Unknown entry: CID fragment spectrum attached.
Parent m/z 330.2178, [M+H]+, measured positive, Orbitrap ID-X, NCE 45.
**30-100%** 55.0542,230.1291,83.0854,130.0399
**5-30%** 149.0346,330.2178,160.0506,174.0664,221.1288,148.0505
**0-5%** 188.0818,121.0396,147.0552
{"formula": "C19H27N3O2", "smiles": "CC(C)CC1COC(c2cccc(C3=NC(CC(C)C)CO3)n2)=N1"}
